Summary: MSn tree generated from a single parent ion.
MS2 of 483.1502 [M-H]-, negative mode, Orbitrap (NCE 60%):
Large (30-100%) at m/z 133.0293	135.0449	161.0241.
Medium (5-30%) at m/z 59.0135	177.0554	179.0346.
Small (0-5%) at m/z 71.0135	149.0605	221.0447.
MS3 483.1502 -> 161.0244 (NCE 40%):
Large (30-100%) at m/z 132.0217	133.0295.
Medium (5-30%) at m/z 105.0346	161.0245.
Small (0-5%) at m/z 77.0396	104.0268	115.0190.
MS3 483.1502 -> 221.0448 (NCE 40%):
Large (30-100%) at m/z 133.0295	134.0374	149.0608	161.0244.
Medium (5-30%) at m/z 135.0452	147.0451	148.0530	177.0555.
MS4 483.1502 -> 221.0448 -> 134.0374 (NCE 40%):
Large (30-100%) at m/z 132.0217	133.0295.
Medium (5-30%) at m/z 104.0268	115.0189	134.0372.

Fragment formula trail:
C22H27O12- -(C13H22O9)-> C9H5O3-
C22H27O12- -(C11H18O7)-> C11H9O5- -(C3H3O3)-> C8H6O2-
FORMULA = C22H28O12
SMILES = CC(COC1OC(COC(=O)C=Cc2ccc(O)c(O)c2)C(O)C(O)C1O)C1(O)COC(=O)C1
